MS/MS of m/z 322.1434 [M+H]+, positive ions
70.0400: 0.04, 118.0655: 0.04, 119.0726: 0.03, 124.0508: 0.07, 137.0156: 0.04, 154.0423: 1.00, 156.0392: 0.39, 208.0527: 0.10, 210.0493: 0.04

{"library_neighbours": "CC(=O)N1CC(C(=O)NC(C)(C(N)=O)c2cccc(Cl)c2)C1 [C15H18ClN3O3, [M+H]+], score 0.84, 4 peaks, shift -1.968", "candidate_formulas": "C15H20ClN5O (+1.5 ppm), C8H16F5N7O (+7.7 ppm), C16H23N3S2 (+8.7 ppm); 40 CHNOPSFCl formulas within 10 ppm", "formula": "C15H20ClN5O", "precursor_ion": "C15H21ClN5O+", "fragments": "208.0527 C11H11ClNO+, 154.0423 C8H9ClN+, 124.0508 C5H6N3O+", "groups": "amide, tertiary amine, benzene ring, aryl chloride", "smiles": "CN(C)C(CNC(=O)CCn1cncn1)c1ccccc1Cl", "instrument": "Bruker timsTOF Pro 2", "collision_energy": "40 eV", "ccs": "169.9"}
